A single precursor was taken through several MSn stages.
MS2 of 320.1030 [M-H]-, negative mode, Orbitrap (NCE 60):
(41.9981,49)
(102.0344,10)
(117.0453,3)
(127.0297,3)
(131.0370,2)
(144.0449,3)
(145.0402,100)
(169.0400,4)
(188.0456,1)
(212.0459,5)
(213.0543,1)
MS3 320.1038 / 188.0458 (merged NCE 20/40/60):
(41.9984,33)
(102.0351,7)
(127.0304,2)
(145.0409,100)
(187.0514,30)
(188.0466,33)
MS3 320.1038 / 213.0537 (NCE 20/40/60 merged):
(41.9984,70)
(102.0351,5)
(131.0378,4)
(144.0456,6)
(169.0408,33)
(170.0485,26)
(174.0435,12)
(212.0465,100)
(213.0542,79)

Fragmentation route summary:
C18H14N3O3-, minus C9H8O gives C9H6N3O2-
C18H14N3O3-, minus C7H7O gives C11H7N3O2-
1. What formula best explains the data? C18H15N3O3
2. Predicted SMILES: O=C(NC1COc2ccccc2C1)c1n[nH]c(=O)c2ccccc12
